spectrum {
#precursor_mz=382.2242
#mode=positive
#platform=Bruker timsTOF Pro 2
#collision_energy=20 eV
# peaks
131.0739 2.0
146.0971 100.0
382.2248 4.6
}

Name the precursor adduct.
[M+H]+
Which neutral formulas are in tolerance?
C21H27N5O2 (+1.2 ppm), C18H28FN5O3 (-1.8 ppm), C16H28ClN9 (+3.4 ppm), C21H32FNO2S (+8.3 ppm); 35 CHNOPSFCl formulas within 10 ppm
Composition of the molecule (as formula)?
C21H27N5O2
Resolved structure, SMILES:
CC1(C)Nc2ccccc2C1NC(=O)c1cc2n(n1)CC1(CCNCC1)OC2
